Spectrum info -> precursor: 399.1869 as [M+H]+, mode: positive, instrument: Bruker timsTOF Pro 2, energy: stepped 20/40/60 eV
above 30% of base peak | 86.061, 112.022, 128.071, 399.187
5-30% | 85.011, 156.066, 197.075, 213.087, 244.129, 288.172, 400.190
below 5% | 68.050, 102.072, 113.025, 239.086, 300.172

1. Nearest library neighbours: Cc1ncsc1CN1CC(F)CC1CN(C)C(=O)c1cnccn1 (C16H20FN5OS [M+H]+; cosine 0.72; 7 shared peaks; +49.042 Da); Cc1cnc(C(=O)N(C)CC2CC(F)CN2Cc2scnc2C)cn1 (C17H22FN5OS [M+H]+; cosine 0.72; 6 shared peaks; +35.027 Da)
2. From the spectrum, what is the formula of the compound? C18H27FN4O3S
3. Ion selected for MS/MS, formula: C18H28FN4O3S+
4. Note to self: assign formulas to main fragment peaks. 128.071 C6H10NO2+; 112.022 C5H6NS+; 86.061 C4H8NO+
5. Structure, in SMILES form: CC(=O)N1CC(O)CC1C(=O)N(C)CC1CC(F)CN1Cc1scnc1C
